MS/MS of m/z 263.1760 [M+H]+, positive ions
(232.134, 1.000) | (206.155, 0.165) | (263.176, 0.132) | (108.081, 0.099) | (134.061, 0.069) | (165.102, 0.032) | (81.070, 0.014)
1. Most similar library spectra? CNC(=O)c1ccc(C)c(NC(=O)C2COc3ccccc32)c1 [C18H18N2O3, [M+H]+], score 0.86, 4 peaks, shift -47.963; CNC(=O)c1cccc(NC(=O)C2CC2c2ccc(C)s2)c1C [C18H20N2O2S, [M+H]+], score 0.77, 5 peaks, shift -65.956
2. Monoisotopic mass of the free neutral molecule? 262.1681
3. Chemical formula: C15H22N2O2
4. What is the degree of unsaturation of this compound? 6
5. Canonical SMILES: CNC(=O)c1cccc(NC(=O)CCC(C)C)c1C
6. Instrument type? Bruker timsTOF Pro 2
7. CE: 20 eV
8. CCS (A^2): 171.4
